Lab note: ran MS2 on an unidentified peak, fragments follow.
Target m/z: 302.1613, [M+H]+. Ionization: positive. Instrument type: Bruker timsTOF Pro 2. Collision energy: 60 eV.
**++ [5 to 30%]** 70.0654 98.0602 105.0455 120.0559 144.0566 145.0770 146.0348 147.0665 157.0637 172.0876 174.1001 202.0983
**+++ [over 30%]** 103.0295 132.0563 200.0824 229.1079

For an [M+H]+ ion, the uncharged species has mass 302.1613 - 1.0073 = 301.1540 Da.
We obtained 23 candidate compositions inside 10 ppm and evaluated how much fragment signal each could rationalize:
C7H21ClFN9O -0.5 ppm, 43%
C15H19N5O2 +0.5 ppm, 100%
C10H20ClN9 +3.3 ppm, 50%
C10H19F4N5O +4.8 ppm, 58%
C13H18F3N5 +8.6 ppm, 88%
Fragment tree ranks C15H19N5O2 first (+0.5 ppm, RDBE 9).
Can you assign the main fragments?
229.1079 C12H13N4O+, loss of C3H7NO
200.0824 C11H10N3O+, loss of C4H10N2O
172.0876 C10H10N3+, loss of C5H10N2O2
132.0563 C7H6N3+, loss of C8H14N2O2
103.0295 C6H3N2+, loss of C9H17N3O2
Candidate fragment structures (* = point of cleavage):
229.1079 *CNc1ccc(-c2nc(C)c(C)c(=O)[nH]2)cn1
200.0824 *c1ccc(-c2nc(C)c(C)c(=O)[nH]2)cn1
103.0295 *CNc1ccc(*)cn1
Here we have 2-{[5-(4,5-dimethyl-6-oxo-1,6-dihydropyrimidin-2-yl)pyridin-2-yl]amino}-N-ethylacetamide, C15H19N5O2, whose SMILES is CCNC(=O)CNc1ccc(-c2nc(C)c(C)c(=O)[nH]2)cn1.
